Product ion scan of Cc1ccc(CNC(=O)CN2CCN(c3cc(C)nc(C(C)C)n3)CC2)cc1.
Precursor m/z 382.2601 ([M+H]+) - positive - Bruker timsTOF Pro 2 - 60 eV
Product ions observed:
mass               Relative intensity annotation
========================================================
105.0701           70                 C8H9+
109.0763           15                 C6H9N2+
135.0888           27
136.0996           33                 C8H12N2+
137.1049           22
151.1207           26
152.1197           14                 C8H14N3+
162.1028           34                 C9H12N3+
163.1100           23
164.1187           74                 C9H14N3+
178.1344           100                C10H16N3+
204.1501           31                 C12H18N3+
Collision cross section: 209.6
